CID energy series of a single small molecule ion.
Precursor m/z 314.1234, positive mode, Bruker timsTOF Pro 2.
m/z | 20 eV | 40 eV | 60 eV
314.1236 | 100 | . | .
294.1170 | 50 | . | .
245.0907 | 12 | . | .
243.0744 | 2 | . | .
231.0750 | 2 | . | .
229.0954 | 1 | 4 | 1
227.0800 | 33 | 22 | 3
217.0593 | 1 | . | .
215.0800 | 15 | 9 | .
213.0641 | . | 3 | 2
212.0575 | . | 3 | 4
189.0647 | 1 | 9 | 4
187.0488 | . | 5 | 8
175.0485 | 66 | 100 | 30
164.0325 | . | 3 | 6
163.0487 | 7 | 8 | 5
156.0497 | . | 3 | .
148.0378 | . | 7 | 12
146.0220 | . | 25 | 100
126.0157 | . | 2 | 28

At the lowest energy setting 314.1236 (C13H15F3N5O+) is the base peak; at the highest, 146.0220 (C6H3F3N+) is.
{"adduct": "[M+H]+", "fragments": "294.1170 C13H14F2N5O+; 245.0907 C11H12F3N2O+; 227.0800 C11H10F3N2+; 215.0800 C10H10F3N2+; 175.0485 C7H6F3N2+; 148.0378 C6H5F3N+; 146.0220 C6H3F3N+", "formula": "C13H14F3N5O", "name": "3-[(1H-1,2,3-triazol-1-yl)methyl]-1-[5-(trifluoromethyl)pyridin-2-yl]pyrrolidin-3-ol", "smiles": "OC1(Cn2ccnn2)CCN(c2ccc(C(F)(F)F)cn2)C1"}
